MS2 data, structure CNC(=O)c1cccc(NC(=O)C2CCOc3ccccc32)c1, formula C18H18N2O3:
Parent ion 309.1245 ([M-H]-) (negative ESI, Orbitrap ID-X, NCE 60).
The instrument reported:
m/z	41.0144	41.9981	92.0500	106.0419	117.0341	118.0293	131.0496	133.0653	149.0714	159.0445
Int.	2	25	100	3	4	6	13	66	60	12
